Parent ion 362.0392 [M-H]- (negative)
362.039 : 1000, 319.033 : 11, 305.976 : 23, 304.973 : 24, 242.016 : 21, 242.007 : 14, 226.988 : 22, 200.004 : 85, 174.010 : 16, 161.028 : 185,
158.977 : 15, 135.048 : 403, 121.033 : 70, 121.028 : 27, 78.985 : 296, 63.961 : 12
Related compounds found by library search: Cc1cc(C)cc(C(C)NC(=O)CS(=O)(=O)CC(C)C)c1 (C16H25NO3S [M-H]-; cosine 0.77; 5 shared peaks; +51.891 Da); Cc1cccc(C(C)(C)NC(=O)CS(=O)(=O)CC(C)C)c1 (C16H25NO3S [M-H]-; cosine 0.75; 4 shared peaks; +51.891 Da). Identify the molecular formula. C15H19Cl2NO3S. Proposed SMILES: CC(C)(C)S(=O)(=O)CC(=O)NC1CC1c1ccc(Cl)cc1Cl. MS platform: Bruker timsTOF Pro 2. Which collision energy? stepped 20/40/60 eV. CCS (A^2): 209.4.
